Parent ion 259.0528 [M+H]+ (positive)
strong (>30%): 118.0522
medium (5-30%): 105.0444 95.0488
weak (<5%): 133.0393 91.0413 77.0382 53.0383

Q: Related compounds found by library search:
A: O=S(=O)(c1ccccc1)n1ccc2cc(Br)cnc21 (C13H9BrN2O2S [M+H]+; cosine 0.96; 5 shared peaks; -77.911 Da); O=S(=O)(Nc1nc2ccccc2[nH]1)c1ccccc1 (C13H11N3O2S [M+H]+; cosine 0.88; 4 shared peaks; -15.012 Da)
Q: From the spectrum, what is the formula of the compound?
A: C13H10N2O2S
Q: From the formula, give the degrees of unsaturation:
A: 10
Q: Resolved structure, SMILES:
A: O=S(=O)(c1ccccc1)n1ccc2ncccc21
Q: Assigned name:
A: 1-(Phenylsulfonyl)-4-azaindole
Q: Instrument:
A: Orbitrap ID-X
Q: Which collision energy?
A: NCE 60%
